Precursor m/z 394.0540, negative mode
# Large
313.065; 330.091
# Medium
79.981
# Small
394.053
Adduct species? [M-H]-. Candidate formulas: C16H17N3O5S2 (+0.8 ppm), C11H19ClFNO11 (-4.5 ppm), C13H18ClF4NO4S (+8.0 ppm); 187 CHNOPSFCl formulas within 10 ppm. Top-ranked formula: C16H17N3O5S2. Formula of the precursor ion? C16H16N3O5S2-. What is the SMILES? NS(=O)(=O)Cc1ccc(NS(=O)(=O)c2ccc3c(c2)CCC(=O)N3)cc1. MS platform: Bruker timsTOF Pro 2. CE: 20 eV. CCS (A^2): 193.4.
